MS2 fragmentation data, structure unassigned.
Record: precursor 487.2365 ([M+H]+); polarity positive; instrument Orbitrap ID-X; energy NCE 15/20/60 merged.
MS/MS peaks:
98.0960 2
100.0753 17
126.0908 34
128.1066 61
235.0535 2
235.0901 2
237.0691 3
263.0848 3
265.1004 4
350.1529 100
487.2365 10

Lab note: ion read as [M+H]+, so M = 487.2365 - 1.0073 = 486.2292 Da.
Against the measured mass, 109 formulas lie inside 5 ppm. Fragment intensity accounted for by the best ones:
C20H35ClN8O2S 0.0 ppm, 100%
C17H30N10O7 -1.4 ppm, 100%
C25H34N4O4S -1.8 ppm, 100%
No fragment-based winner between C25H34N4O4S and C17H30N10O7; C25H34N4O4S is assigned (-1.8 ppm, RDBE 11).
With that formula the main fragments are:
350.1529 C17H24N3O3S+, loss of C8H11NO
265.1004 C13H17N2O2S+, loss of C12H18N2O2
263.0848 C13H15N2O2S+, loss of C12H20N2O2
237.0691 C11H13N2O2S+, loss of C14H22N2O2
128.1066 C7H14NO+, loss of C18H21N3O3S
126.0908 C7H12NO+, loss of C18H23N3O3S
100.0753 C5H10NO+, loss of C20H25N3O3S; methylene-morpholinium
Annotation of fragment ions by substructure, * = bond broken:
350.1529 *C(=O)CSc1nc(=O)n(CCCN2CCOCC2)c2c1CCCC2
265.1004 *CCCn1c2c(c(SCC(*)=O)nc1=O)CCCC2
263.0848 *CCCn1c2c(c(SCC(*)=O)nc1=O)CCCC2
237.0691 *Cn1c2c(c(SCC(*)=O)nc1=O)CCCC2
Spectrum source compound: COc1ccc(C)cc1NC(=O)CSc1nc(=O)n(CCCN2CCOCC2)c2c1CCCC2, C25H34N4O4S.
